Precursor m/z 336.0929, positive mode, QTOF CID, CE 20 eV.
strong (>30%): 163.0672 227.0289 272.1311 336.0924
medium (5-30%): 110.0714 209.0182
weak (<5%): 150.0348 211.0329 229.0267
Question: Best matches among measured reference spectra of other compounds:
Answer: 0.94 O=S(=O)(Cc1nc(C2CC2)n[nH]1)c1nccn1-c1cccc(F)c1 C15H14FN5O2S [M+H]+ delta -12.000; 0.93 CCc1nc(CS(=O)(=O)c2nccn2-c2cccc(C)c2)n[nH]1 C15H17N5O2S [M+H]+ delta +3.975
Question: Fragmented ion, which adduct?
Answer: [M+H]+
Question: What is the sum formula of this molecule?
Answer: C14H14FN5O2S
Question: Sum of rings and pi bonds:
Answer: 10
Question: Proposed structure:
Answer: c1(CS(=O)(=O)c2nccn2-c2cccc(F)c2)n[nH]c(CC)n1
Question: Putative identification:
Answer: 5-ethyl-3-({[1-(3-fluorophenyl)-1H-imidazol-2-yl]sulfonyl}methyl)-1H-1,2,4-triazole
